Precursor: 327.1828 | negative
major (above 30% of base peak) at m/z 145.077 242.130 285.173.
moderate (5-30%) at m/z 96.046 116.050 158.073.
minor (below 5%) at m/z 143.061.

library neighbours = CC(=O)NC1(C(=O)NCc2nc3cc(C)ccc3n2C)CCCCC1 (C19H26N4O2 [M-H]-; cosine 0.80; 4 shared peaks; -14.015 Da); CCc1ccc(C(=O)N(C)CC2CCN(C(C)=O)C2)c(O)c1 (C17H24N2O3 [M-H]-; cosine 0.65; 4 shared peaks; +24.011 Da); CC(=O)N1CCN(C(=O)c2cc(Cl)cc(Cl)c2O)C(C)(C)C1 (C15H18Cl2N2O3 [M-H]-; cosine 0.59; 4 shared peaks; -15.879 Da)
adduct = [M-H]-
formula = C18H24N4O2
fragments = 285.173 C16H21N4O-, 242.130 C14H16N3O-, 158.073 C9H8N3-, 145.077 C9H9N2-, 116.050 C8H6N-, 96.046 C5H6NO-
neutral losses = C2H2O (ketene) to 285.173
smiles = CC(=O)N1CCC(C)(C(=O)NCc2nc3cccc(C)c3n2C)C1
instrument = Bruker timsTOF Pro 2
collision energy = 40 eV
ccs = 185.3
